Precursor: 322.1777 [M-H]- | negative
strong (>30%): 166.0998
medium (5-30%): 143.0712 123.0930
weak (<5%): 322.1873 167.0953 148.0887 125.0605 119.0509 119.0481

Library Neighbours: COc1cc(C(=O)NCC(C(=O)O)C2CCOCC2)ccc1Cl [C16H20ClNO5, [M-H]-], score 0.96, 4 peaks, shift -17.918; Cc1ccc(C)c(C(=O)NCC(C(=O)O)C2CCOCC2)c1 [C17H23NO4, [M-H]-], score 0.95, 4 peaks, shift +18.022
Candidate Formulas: C16H25N3O4 (+1.5 ppm), C13H26FN3O5 (-2.1 ppm), C16H28ClF2NO (+6.9 ppm), C15H28F2NO2P (+7.4 ppm); 24 CHNOPSFCl formulas within 10 ppm
Formula: C16H25N3O4
Fragments: 166.0998 C8H12N3O-; 143.0712 C7H11O3-; 123.0930 C7H11N2-; 119.0509 C8H7O-
Name: 3-[(1-ethyl-3,5-dimethyl-1H-pyrazol-4-yl)formamido]-2-(oxan-4-yl)propanoic acid
Smiles: CCn1nc(C)c(C(=O)NCC(C(=O)O)C2CCOCC2)c1C
Instrument: Bruker timsTOF Pro 2
Collision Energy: 40 eV
Ccs: 185.0
